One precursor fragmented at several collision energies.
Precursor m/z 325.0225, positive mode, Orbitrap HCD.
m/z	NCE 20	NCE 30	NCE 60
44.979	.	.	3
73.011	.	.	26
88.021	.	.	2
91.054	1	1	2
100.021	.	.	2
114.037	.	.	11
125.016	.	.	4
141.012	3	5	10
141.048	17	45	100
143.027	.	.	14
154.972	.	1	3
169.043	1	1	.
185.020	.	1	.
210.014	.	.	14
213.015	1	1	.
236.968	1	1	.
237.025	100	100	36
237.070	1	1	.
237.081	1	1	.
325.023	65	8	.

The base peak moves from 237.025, C11H10ClN2S+, at the lowest energy to 141.048, C6H9N2S+, at the highest.
What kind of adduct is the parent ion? [M+H]+. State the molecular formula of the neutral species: C14H13ClN2OS2. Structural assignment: Cc1cnc(N2C(=O)C(C)SC2c2ccc(Cl)cc2)s1.
